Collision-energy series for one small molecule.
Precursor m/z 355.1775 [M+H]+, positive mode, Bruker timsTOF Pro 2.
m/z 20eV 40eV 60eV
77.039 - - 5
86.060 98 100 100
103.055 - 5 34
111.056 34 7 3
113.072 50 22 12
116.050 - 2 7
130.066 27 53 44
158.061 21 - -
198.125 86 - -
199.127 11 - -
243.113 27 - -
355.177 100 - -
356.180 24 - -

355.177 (C19H23N4O3+) dominates at low energy and 86.060 (C4H8NO+) at high energy.
FRAGMENTS: 243.113 C14H15N2O2+; 198.125 C9H16N3O2+; 158.061 C10H8NO+; 130.066 C9H8N+; 113.072 C5H9N2O+; 111.056 C5H7N2O+; 103.055 C8H7+; 86.060 C4H8NO+
FORMULA: C19H22N4O3
SMILES: CC(C)c1nnc(C2COCCN2C(=O)CCc2ccc(C#N)cc2)o1
